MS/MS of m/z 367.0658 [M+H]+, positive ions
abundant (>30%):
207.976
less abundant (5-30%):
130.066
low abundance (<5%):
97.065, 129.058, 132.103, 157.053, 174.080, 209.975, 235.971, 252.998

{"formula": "C16H19BrN2O3", "fragments": "207.976 C9H7BrN+; 130.066 C9H8N+; 97.065 C6H9O+", "groups": "amide; alcohol; benzene ring; indole; aryl bromide", "smiles": "O=C(Cc1c[nH]c2cc(Br)ccc12)NC1(CO)CCOCC1", "instrument": "Bruker timsTOF Pro 2", "collision_energy": "40 eV", "ccs": "175.4"}
